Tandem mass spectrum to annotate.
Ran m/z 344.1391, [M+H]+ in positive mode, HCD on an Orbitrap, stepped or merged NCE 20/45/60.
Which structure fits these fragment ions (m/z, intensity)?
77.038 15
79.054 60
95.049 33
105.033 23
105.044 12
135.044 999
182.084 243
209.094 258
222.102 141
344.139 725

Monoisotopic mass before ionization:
343.1321
Elemental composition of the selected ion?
C21H18N3O2+
Fragmentation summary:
222.102 C14H12N3+; 209.094 C13H11N3+; 135.044 C8H7O2+; 95.049 C6H7O+; 79.054 C6H7+
Peak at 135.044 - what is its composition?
C8H7O2+
From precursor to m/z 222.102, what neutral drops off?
C7H6O2
Which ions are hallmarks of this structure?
135.044 = methylenedioxybenzyl or methoxybenzoyl
What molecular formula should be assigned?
C21H17N3O2
Ring/double-bond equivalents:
15
Detected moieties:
aniline nitrogen; benzene ring; imidazole
Tentative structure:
c1cc(NCc2ccc3c(c2)OCO3)cc(-c2nc3ccccc3[nH]2)c1
Name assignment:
3-(1H-benzimidazol-2-yl)-N-(1,3-benzodioxol-5-ylmethyl)aniline
